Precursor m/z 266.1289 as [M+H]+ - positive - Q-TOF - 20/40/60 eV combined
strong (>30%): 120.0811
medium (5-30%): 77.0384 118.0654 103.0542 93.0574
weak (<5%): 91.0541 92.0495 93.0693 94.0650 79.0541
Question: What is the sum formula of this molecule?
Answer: C16H15N3O
Question: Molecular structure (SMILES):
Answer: CC(Nc1ccccc1)C(=O)Nc1cccc(C#N)c1
Question: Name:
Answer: N-(3-cyanophenyl)-2-(phenylamino)propanamide
